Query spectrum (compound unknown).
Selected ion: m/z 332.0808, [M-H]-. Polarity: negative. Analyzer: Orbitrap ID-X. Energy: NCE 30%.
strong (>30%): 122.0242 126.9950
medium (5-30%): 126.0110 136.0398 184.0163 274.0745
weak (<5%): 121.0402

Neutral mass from [M-H]-: 332.0808 + 1.0073 = 333.0881 Da.
Formula: C16H16ClN3O3, +0.2 ppm, RDBE 10 (one of 35 candidates at 5 ppm).
Fragments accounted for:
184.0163 C8H7ClNO2-, loss of C8H8N2O
126.9950 C6H4ClO-, loss of C10H11N3O2
Here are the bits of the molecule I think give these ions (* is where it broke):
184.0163 *NC(=O)COc1ccccc1Cl
126.9950 *Oc1ccccc1Cl
We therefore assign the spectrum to O=C(COc1ccccc1Cl)NCCNC(=O)c1cccnc1, a compound of formula C16H16ClN3O3.
